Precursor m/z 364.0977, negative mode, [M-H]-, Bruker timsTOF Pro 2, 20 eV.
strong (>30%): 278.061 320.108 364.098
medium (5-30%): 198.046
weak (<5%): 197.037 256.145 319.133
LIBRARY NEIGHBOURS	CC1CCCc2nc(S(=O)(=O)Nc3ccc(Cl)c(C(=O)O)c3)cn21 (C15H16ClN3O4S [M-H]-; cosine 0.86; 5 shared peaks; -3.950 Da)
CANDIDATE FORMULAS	C16H19N3O5S (+1.2 ppm), C14H16FN7O2S (-5.6 ppm), C16H16FN3O6 (+7.3 ppm), C13H21Cl2N5O3 (+7.8 ppm); 108 CHNOPSFCl formulas within 10 ppm
FORMULA	C16H19N3O5S
FRAGMENTS	320.108 C15H18N3O3S-; 278.061 C12H12N3O3S-
SMILES	COc1ccc(NS(=O)(=O)c2cn3c(n2)CCCC3C)cc1C(=O)O
